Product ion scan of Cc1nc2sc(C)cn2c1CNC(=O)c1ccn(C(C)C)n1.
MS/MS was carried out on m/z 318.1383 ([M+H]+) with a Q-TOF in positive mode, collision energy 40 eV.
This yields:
m/z: 95.025 | I: 8 = C4H3N2O+
m/z: 137.072 | I: 7 = C7H9N2O+
m/z: 153.049 | I: 12 = C7H9N2S+
m/z: 165.049 | I: 100 = C8H9N2S+
m/z: 208.055 | I: 9 = C9H10N3OS+
CCS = 179.9
